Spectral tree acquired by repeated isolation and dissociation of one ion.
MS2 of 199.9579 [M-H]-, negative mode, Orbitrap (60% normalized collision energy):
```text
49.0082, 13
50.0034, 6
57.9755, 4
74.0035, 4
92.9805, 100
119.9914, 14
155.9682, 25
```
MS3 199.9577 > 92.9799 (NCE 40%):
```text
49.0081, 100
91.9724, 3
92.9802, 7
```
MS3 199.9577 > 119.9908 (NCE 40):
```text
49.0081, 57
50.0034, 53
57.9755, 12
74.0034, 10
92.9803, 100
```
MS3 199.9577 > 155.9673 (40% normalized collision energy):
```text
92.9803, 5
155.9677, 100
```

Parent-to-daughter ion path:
C7H3ClNO2S- -(CHClO2)-> C6H2NS-
C7H3ClNO2S- -(CO2)-> C6H3ClNS-
{"formula": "C7H4ClNO2S", "smiles": "O=C(O)c1cc2cc(Cl)sc2[nH]1"}
